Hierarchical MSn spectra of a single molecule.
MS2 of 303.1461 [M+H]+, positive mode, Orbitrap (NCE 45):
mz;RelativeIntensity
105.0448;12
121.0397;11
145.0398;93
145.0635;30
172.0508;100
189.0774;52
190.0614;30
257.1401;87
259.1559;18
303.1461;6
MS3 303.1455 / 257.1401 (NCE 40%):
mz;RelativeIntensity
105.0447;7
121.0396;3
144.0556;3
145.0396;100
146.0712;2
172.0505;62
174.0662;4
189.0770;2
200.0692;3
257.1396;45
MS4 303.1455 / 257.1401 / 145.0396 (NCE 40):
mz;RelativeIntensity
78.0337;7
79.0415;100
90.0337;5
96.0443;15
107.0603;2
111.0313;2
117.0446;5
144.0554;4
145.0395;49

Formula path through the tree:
C15H19N4O3+, minus CH2O2 gives C14H17N4O+
formula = C15H18N4O3
smiles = CCC(C)C(NC(=O)c1cnn(-c2cccnc2)c1)C(=O)O
